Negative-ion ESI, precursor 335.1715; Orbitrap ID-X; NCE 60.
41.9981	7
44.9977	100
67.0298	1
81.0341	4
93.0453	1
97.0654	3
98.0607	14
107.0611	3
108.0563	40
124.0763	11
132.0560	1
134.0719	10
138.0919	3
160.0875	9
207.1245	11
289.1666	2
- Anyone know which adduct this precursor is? [M+HCOO]-
- Which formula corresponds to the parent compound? C15H22N4O2
- Peaks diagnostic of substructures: 41.9981 = cyanate
- Suggested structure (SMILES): Cc1nccc(NC2COCCC2NC(=O)C2CC2C)n1
